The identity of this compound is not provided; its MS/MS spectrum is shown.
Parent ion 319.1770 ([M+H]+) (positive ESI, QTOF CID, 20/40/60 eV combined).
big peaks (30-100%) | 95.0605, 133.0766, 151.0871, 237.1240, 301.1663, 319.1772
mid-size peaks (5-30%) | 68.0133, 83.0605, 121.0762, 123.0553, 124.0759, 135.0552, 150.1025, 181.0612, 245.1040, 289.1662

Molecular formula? C16H22N4O3. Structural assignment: CCC(C)c1cc(C(=O)NC2CCOC2c2cnn(C)c2)on1.
